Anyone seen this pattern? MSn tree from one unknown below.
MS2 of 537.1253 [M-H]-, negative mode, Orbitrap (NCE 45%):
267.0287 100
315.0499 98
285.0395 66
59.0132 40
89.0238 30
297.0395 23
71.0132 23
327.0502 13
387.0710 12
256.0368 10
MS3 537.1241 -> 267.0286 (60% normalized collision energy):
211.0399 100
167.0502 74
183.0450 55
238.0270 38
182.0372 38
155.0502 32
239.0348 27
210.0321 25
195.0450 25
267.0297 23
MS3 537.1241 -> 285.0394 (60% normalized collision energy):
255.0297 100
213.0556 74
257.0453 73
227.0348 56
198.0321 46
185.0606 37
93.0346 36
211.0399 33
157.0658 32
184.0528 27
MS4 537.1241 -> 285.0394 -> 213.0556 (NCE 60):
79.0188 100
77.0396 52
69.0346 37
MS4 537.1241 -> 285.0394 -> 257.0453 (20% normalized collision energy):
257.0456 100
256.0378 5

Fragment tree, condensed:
C24H25O14- -(C9H18O9)-> C15H7O5-
C24H25O14- -(C9H16O8)-> C15H9O6- -(C2O3)-> C13H9O3-
C24H25O14- -(C9H16O8)-> C15H9O6- -(CO)-> C14H9O5-
Question: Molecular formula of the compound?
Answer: C24H26O14
Question: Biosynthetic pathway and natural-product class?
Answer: Shikimates and Phenylpropanoids; Xanthones
Question: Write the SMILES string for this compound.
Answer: O=c1c2cc(O)ccc2oc2cc(O)c(C3OC(CO)C(O)C(O)C3OC3OCC(O)(CO)C3O)c(O)c12
Question: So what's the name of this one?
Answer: Sibiricaxanthone B
